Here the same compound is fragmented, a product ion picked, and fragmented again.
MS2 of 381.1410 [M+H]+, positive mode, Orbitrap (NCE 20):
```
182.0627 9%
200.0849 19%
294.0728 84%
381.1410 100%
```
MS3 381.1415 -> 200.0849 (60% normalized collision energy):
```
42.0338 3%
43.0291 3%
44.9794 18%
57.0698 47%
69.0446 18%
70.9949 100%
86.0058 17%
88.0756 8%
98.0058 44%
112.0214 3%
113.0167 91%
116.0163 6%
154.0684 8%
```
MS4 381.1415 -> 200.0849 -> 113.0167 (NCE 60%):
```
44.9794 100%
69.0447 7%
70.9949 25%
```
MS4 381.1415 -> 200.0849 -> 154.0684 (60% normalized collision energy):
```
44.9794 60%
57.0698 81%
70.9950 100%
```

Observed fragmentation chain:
C17H25N4O2S2+ -(C9H11NOS)-> C8H14N3OS+ -(C4H9NO)-> C4H5N2S+
C17H25N4O2S2+ -(C9H11NOS)-> C8H14N3OS+ -(H2N2O)-> C8H12NS+
- Elemental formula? C17H24N4O2S2
- Write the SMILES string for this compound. C1CN(Cc2csc(NC(=O)Cc3csc(C(C)(C)C)n3)n2)CCO1
